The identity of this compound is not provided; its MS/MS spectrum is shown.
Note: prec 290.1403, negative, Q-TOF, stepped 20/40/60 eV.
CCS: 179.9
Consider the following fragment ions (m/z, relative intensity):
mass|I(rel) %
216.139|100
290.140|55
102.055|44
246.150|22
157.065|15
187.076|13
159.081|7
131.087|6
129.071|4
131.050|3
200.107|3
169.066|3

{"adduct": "[M-H]-", "formula": "C16H21NO4", "smiles": "CCN(CC(=O)O)C(=O)C1CCCOC1c1ccccc1"}
